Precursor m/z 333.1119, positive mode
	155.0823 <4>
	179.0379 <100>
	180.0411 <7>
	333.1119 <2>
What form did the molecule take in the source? [M+H]+. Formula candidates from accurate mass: C16H17ClN4O2 (+1.9 ppm), C9H14ClFN10O (+6.5 ppm), C9H11F3N10O (-7.0 ppm), C8H18F2N6O4S (-9.7 ppm); 81 CHNOPSFCl formulas within 10 ppm. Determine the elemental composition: C16H17ClN4O2. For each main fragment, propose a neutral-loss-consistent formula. 179.0379 C9H8ClN2+; 155.0823 C7H11N2O2+. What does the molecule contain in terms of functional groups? amide, benzene ring, imidazole, aryl chloride. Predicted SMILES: Cc1nc(C(=O)N(C)C(C)c2nc3cc(Cl)ccc3[nH]2)c(C)o1. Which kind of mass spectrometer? Bruker timsTOF Pro 2. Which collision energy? 20 eV. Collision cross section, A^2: 181.2.
